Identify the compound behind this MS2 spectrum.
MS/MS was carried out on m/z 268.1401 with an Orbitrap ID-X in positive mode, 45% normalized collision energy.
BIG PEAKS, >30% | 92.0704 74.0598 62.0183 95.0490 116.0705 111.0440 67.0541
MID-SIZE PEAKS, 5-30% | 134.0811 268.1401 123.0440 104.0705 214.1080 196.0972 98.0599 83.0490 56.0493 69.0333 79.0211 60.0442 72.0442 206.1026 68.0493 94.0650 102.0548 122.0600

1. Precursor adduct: [M+H]+
2. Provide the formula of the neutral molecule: C10H21NO7
3. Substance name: voglibose
4. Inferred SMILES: OCC(CO)NC1CC(O)(CO)C(O)C(O)C1O
